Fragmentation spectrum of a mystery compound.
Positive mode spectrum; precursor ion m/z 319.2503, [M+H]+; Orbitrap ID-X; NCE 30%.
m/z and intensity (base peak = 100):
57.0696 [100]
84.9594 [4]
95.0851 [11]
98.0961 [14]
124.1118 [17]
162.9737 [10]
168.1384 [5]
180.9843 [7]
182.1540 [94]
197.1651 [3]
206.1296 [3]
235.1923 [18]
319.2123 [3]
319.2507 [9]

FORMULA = C18H30N4O
SMILES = c1c(C2CCCC2)nnn1CC1CCCN(C(=O)C(C)(C)C)C1
